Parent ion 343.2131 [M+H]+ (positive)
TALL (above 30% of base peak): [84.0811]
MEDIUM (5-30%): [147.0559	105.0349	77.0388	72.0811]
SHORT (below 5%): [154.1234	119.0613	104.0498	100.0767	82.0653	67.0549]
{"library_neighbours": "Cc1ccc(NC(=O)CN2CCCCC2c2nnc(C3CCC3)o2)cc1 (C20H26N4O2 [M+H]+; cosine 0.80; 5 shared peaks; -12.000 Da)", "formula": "C19H26N4O2", "groups": "amide, secondary amine, benzene ring, piperidine", "smiles": "c1(-c2nnc(C(C)NC3CCN(C(=O)C(C)C)CC3)o2)ccccc1", "instrument": "Bruker timsTOF Pro 2", "collision_energy": "60 eV", "ccs": "185.4"}
